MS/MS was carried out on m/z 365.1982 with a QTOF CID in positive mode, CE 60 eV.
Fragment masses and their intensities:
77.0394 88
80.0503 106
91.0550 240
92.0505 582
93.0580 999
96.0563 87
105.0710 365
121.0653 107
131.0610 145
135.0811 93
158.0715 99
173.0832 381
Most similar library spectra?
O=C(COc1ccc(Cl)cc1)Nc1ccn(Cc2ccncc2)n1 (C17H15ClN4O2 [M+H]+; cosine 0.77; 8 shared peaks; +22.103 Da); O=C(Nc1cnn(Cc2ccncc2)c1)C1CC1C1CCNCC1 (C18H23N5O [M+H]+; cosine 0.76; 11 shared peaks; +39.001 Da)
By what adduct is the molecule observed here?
[M+H]+
Anyone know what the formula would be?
C21H24N4O2
The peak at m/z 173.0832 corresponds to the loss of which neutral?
C12H16O2
Inferred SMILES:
Cc1cc(OCC(=O)Nc2ccn(Cc3ccncc3)n2)ccc1C(C)C
